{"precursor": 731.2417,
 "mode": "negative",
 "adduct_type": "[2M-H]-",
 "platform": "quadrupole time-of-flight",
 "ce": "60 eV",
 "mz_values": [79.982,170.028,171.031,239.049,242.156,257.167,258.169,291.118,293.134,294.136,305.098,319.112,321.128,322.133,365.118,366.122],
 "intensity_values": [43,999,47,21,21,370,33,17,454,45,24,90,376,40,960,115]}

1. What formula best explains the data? C17H22N2O5S
2. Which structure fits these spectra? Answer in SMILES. Cc1cc(C(=O)N2C(C(=O)O)CC3CCCCC32)ccc1S(N)(=O)=O
